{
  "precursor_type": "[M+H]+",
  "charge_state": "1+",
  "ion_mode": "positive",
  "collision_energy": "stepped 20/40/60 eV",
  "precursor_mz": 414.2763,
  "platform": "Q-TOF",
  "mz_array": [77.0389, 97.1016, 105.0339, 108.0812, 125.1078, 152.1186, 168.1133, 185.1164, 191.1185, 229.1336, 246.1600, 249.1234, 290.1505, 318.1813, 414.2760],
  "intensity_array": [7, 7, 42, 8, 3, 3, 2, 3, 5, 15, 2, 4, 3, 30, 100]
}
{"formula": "C24H35N3O3", "name": "N-({4-benzoyl-1,4-diazabicyclo[3.2.1]octan-2-yl}methyl)-2-[(3-methylcyclohexyl)oxy]propanamide", "smiles": "CC1CCCC(OC(C)C(=O)NCC2CN(C(=O)c3ccccc3)C3CCN2C3)C1"}
